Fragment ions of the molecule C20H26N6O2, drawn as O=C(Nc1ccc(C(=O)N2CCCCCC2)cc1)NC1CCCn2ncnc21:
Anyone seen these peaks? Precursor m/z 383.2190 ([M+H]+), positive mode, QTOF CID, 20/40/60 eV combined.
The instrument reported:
strong (>30%): 122.0719 139.0985 383.2202
medium (5-30%): 120.0450 146.0243 219.1500
weak (<5%): 165.0780 245.1291
